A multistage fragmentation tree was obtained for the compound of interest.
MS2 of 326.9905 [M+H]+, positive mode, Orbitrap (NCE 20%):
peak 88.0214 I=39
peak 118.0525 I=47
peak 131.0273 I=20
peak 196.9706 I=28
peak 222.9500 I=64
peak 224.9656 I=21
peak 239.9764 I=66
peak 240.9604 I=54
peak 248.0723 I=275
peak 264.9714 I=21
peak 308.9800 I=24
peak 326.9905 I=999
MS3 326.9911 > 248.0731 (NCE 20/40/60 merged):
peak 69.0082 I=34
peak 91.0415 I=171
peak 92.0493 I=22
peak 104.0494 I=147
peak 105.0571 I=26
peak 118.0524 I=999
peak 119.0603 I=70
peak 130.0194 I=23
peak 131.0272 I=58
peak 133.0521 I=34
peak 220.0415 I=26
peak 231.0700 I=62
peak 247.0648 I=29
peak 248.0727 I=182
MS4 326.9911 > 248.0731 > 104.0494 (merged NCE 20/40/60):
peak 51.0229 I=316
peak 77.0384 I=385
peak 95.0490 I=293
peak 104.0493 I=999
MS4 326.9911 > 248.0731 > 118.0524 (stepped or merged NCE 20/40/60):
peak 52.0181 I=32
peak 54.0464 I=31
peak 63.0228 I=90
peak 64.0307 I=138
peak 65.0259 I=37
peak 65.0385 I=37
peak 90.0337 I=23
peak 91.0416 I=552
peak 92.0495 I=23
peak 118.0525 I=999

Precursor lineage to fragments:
C11H12BrN4OS+ -(Br)-> C11H12N4OS+
1. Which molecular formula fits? C11H11BrN4OS
2. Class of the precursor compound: Organosulfur compounds > Thioethers > Aryl thioethers
3. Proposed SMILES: CCSc1nc(=O)c(-c2cc(Br)ccc2N)n[nH]1
